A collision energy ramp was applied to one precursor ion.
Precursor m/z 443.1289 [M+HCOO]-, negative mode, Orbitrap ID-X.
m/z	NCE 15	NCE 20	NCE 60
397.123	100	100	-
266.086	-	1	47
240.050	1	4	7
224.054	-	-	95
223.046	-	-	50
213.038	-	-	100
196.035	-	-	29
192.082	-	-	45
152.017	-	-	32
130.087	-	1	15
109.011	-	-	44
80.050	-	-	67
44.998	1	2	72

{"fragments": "397.123 C21H21N2O4S-, 224.054 C14H10NS-, 223.046 C14H9NS-, 192.082 C14H10N-, 152.017 C7H6NOS-, 130.087 C6H12NO2-, 80.050 C5H6N-", "formula": "C21H22N2O4S", "smiles": "O=C(C(c1ccccc1)n1sc2ccccc2c1=O)N1CC(CO)C(CO)C1"}
